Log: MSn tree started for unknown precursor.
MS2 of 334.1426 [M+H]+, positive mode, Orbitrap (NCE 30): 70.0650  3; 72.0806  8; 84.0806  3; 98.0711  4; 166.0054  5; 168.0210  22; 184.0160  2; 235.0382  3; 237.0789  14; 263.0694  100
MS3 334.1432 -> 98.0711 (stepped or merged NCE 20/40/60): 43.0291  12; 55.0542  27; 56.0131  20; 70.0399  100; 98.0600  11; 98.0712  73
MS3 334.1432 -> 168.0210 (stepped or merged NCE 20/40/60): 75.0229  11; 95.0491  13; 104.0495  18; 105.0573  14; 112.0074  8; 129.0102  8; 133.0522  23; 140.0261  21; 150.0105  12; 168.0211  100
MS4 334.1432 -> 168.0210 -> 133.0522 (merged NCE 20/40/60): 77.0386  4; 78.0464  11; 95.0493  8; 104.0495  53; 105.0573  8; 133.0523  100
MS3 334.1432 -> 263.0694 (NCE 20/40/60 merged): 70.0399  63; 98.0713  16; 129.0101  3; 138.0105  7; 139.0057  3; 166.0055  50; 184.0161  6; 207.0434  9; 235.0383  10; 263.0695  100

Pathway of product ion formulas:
C16H21ClN5O+ -(C12H13ClN2O)-> C4H8N3+
C16H21ClN5O+ -(C8H14N4)-> C8H7ClNO+ -(Cl)-> C8H7NO+
C16H21ClN5O+ -(C4H9N)-> C12H12ClN4O+
Formula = C16H20ClN5O
Smiles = CCn1ncnc1CNc1ccc(Cl)cc1C(=O)N1CCCC1
